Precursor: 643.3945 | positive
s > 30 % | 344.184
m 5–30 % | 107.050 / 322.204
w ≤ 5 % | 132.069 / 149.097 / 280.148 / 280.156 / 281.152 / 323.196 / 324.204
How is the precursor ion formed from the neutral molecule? [2M+H]+
Which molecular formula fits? C18H27NO4
RDBE: 6
What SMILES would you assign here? CC(CCc1ccc(OC(C)C)cc1)NC(=O)C1COCCO1
MS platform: Bruker timsTOF Pro 2
CE: 40 eV
CCS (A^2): 245.9
